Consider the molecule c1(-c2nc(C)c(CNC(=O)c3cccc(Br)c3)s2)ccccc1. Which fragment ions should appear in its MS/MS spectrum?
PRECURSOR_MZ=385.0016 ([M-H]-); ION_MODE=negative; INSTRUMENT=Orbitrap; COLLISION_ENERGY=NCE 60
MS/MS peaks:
41.9980 (int. 23)(CNO-) 70.9955 (int. 82) 78.9183 (int. 100)(Br-) 126.0012 (int. 7) 136.0219 (int. 4) 174.0374 (int. 5)(C10H8NS-) 197.9556 (int. 2)(C7H5BrNO-) 254.9482 (int. 2)
